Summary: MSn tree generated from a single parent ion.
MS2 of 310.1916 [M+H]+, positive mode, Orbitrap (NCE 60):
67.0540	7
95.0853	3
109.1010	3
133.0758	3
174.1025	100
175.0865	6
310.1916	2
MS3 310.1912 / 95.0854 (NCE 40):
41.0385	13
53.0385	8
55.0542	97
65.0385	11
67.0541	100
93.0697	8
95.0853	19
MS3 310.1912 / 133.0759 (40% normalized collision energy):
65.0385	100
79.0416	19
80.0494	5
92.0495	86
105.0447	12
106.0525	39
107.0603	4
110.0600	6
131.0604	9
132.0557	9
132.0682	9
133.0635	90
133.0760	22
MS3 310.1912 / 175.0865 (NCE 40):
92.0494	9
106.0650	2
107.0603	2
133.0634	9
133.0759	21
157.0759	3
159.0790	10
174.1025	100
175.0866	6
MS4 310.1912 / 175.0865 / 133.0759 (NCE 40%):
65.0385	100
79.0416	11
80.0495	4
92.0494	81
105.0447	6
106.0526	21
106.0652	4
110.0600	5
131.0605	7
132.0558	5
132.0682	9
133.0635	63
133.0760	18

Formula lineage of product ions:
C19H24N3O+, minus C12H13N3O gives C7H11+
Q: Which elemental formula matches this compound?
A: C19H23N3O
Q: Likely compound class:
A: Benzodiazines
Q: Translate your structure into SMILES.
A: Cc1nc2ccc(NC(=O)CC3CC4CCC3C4)cc2nc1C
